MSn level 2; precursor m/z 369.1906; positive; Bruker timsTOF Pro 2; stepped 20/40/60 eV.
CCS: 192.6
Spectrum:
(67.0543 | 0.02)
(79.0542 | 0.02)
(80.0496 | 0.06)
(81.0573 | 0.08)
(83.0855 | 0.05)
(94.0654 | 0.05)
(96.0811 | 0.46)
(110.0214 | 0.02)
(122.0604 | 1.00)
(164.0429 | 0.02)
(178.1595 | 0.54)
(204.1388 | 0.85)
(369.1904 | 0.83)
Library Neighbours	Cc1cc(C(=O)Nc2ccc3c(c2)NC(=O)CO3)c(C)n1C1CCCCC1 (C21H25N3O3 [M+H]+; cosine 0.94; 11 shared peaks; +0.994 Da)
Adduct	[M+H]+
Formula	C18H23F3N4O
Fragments	204.1388 C13H18NO+; 178.1595 C12H20N+; 122.0604 C7H8NO+; 96.0811 C6H10N+; 94.0654 C6H8N+; 83.0855 C6H11+
Groups	amide, pyrazole, trifluoromethyl
Smiles	Cc1cc(C(=O)Nc2cnn(CC(F)(F)F)c2)c(C)n1C1CCCCC1
